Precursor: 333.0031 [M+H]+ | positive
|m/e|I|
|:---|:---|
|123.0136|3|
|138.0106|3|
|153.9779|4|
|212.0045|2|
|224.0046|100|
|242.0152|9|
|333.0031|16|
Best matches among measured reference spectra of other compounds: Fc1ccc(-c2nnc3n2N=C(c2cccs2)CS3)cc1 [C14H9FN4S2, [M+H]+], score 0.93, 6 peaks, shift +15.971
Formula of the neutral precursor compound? C14H9ClN4S2
Major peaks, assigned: 224.0046 C9H7ClN3S+, 153.9779 C6H4NS2+
Which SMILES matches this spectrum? Clc1ccccc1-c1nnc2n1N=C(c1cccs1)CS2
Which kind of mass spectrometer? Orbitrap ID-X
CE: NCE 30%
